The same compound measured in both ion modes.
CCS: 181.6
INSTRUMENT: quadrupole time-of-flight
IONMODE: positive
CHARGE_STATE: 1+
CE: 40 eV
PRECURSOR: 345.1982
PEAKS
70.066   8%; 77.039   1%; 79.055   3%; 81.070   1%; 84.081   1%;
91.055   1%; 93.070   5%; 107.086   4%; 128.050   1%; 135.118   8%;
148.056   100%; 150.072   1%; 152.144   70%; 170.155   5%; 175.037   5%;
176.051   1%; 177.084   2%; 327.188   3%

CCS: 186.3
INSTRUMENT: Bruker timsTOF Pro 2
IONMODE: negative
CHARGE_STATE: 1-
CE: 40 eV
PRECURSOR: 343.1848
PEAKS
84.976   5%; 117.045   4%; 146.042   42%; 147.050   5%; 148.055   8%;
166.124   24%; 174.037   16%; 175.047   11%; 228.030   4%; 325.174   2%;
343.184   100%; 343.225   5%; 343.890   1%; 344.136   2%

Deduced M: 344.1909 from 345.1982 as [M+H]+; 344.1921 from 343.1848 as [M-H]-.
Formula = C20H25FN2O2
Fragments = from the [M-H]- precursor, 174.037 C10H5FNO-, 166.124 C10H16NO-, 147.050 C9H6FN-, 146.042 C9H5FN-
Smiles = O=C(Cc1c[nH]c2cc(F)ccc12)N1CCCC1C1CCCCC1O
